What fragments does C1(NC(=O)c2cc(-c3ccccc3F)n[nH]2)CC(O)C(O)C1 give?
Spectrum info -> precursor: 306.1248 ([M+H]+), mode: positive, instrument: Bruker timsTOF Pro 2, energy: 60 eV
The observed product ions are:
m/z 134.0402   999 | 189.0460   423 C10H6FN2O+ | 107.0294   233 | 133.0446   228 | 113.0388   45 | 109.0446   35 C7H6F+ | 83.0294   22 | 114.0343   21.
Collision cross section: 174.9
